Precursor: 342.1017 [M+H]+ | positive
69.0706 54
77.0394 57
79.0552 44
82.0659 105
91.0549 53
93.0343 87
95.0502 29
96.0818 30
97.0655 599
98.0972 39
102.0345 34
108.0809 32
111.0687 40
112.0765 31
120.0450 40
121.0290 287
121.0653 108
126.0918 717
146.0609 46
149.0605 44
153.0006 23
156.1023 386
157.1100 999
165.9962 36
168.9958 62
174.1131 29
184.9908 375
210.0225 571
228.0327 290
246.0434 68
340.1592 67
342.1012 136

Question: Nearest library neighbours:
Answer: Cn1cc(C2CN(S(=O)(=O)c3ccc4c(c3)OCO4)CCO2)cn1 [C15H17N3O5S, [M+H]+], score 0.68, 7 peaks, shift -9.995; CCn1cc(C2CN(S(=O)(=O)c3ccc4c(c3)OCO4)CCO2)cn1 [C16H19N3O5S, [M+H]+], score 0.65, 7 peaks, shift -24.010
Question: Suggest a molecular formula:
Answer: C15H19NO6S
Question: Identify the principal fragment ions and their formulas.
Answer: 228.0327 C9H10NO4S+; 210.0225 C9H8NO3S+; 184.9908 C7H5O4S+; 157.1100 C8H15NO2+; 156.1023 C8H14NO2+; 126.0918 C7H12NO+; 121.0290 C7H5O2+; 97.0655 C6H9O+
Question: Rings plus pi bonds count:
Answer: 7
Question: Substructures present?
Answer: carboxylic acid; sulfonamide; benzene ring; morpholine
Question: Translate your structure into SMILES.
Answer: O=C(O)c1ccccc1S(=O)(=O)N1CCOC2(CCOCC2)C1
Question: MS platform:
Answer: Bruker timsTOF Pro 2
Question: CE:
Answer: stepped 20/40/60 eV
Question: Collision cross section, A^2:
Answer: 170.7
